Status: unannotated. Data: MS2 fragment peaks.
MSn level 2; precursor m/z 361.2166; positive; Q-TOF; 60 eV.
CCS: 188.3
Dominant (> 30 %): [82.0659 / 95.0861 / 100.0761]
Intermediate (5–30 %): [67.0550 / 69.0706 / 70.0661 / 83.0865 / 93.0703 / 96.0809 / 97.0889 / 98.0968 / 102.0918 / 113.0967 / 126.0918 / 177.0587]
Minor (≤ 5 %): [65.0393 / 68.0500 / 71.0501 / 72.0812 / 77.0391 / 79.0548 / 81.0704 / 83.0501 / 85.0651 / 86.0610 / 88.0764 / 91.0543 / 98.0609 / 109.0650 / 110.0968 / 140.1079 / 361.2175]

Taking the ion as [M+H]+, the neutral mass is 361.2166 - 1.0073 = 360.2093 Da.
Of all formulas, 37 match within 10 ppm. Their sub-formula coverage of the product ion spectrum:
C16H30FN4O2P +0.8 ppm, 88%
C15H26F2N6O2 +2.2 ppm, 89%
C17H32N2O4S +2.9 ppm, 89%
C14H28N6O5 -7.8 ppm, 87%
No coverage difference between C17H32N2O4S and C15H26F2N6O2 was observed; formula = C17H32N2O4S (+2.9 ppm, RDBE 3).
Product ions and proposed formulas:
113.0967 C7H13O+, loss of C10H20N2O3S
100.0761 C5H10NO+, loss of C12H23NO3S; methylene-morpholinium
98.0968 C6H12N+, loss of C11H21NO4S
97.0889 C6H11N+, loss of C11H22NO4S
96.0809 C6H10N+, loss of C11H23NO4S
95.0861 C7H11+, loss of C10H22N2O4S
93.0703 C7H9+, loss of C10H24N2O4S
82.0659 C5H8N+, loss of C12H25NO4S
67.0550 C5H7+, loss of C12H26N2O4S
Fragment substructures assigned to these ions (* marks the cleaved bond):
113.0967 *CCC1CCOCC1
100.0761 *CN1CCOCC1
98.0968 *CC1CCCN(*)C1
97.0889 *CC1CCCN(*)C1
Annotated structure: 4-{[(3R)-1-[2-(oxan-4-yl)ethanesulfonyl]piperidin-3-yl]methyl}morpholine (C17H32N2O4S), O=S(=O)(CCC1CCOCC1)N1CCCC(CN2CCOCC2)C1
